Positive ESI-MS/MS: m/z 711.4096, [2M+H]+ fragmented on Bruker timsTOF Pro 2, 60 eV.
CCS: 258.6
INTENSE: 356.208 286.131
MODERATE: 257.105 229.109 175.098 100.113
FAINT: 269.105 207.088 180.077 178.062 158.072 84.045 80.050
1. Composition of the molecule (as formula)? C19H25N5O2
2. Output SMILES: CCC(CC)N1CC(C(=O)Nc2cnn(Cc3ccncc3)c2)CC1=O
